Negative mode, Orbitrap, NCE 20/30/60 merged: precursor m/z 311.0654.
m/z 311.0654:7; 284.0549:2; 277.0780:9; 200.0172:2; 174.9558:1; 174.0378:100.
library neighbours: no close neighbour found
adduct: [M-H]-
candidate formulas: C17H13FN2OS (-1.9 ppm), C11H21ClN2O2S2 (-2.0 ppm), C13H22Cl2O2S (+2.9 ppm), C18H14FO2P (+3.6 ppm); 36 CHNOPSFCl formulas within 5 ppm
formula: C17H13FN2OS
precursor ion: C17H12FN2OS-
fragments: 174.0378 C10H8NS-
smiles: Nc1sc(-c2ccccc2)cc1C(=O)Nc1ccc(F)cc1
name: 2-amino-N-(4-fluorophenyl)-5-phenylthiophene-3-carboxamide
